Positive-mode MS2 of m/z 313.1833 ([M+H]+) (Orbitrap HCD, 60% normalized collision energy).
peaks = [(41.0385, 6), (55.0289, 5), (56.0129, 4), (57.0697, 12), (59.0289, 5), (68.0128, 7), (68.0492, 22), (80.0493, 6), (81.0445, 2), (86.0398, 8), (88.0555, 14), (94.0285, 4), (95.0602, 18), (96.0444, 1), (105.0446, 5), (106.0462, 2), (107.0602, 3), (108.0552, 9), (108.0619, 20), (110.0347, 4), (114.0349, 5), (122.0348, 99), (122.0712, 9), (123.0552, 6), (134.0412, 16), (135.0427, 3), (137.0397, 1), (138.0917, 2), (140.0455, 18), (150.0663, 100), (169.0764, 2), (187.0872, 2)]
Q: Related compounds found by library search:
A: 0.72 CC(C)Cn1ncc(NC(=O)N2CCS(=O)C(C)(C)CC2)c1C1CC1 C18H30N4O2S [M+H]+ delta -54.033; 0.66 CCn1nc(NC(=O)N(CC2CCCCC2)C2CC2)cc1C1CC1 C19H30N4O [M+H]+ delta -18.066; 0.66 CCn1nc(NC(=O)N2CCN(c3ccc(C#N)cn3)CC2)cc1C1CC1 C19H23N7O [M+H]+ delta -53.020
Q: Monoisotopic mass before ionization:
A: 312.1762
Q: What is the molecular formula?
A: C15H22F2N4O
Q: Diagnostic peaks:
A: 57.0697 = butyl cation
Q: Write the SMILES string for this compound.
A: CCC(C)n1ncc(NC(=O)N2CCC(F)(F)C2)c1C1CC1
Q: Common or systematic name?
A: N-[1-(butan-2-yl)-5-cyclopropyl-1H-pyrazol-4-yl]-3,3-difluoropyrrolidine-1-carboxamide
